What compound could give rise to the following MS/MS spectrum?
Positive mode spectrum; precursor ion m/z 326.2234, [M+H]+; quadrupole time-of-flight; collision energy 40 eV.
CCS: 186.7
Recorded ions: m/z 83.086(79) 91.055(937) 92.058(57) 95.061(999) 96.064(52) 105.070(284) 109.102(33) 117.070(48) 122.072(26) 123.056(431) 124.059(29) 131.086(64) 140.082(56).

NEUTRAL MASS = 325.2154
PRECURSOR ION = C20H28N3O+
FRAGMENTS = 140.082 C6H10N3O+; 131.086 C10H11+; 123.056 C6H7N2O+; 117.070 C9H9+; 105.070 C8H9+; 95.061 C5H7N2+; 91.055 C7H7+; 83.086 C6H11+
FORMULA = C20H27N3O
RDBE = 9
GROUPS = amide, benzene ring, pyrazole
SMILES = Cc1cc(CC(=O)NCC2(c3ccccc3)CCCCCC2)n[nH]1
